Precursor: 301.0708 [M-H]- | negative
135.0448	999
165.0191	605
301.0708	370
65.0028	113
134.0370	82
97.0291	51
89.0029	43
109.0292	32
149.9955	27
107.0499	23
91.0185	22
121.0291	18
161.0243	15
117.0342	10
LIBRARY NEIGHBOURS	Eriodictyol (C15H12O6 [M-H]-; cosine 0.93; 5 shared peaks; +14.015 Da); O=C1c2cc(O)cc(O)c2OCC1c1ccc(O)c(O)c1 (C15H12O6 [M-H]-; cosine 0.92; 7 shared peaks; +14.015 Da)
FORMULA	C16H14O6
NAME	Blumeatin
SMILES	COc1cc(O)c2c(c1)OC(c1cc(O)cc(O)c1)CC2=O
REPORTED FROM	Vitex agnus-castus, Dodonaea viscosa
INSTRUMENT	Orbitrap ID-X
COLLISION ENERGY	merged NCE 20/30/60
